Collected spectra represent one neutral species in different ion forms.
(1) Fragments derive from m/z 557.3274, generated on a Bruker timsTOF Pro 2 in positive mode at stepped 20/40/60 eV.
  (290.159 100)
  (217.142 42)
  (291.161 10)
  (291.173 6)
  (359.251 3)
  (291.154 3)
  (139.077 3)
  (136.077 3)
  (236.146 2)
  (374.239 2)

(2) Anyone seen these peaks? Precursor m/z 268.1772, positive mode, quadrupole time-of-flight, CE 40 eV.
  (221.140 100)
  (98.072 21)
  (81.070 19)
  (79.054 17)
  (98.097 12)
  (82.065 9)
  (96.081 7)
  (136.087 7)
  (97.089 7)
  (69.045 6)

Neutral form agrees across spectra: 267.1691 from 557.3274 as [2M+Na]+; 267.1699 from 268.1772 as [M+H]+.
FORMULA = C12H21N5O2
FRAGMENTS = from the [M+H]+ precursor, 221.140 C11H17N4O+; 98.097 C6H12N+; 98.072 C4H8N3+; 81.070 C6H9+; 79.054 C6H7+
SMILES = CONC(=O)N1CCCC(Cn2nc(C)nc2C)C1
